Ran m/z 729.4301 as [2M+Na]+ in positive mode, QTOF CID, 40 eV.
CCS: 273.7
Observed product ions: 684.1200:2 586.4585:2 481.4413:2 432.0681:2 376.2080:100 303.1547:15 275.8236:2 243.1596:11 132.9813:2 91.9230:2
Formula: C20H27N5O
Smiles: C1(c2nc(C(C)C)n[nH]2)CN(C(=O)c2[nH]ccc2C2CC2)CC1C1CC1
